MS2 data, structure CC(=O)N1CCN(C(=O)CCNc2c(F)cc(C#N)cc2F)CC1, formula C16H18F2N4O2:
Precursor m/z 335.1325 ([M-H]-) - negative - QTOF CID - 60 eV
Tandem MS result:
153.0275 100 C7H3F2N2-
127.0881 77 C6H11N2O-
125.0724 29 C6H9N2O-
133.0195 27 C7H2FN2-
72.0462 26 C3H6NO-
113.0142 22 C7HN2-
133.0233 12
84.0462 10 C4H6NO-
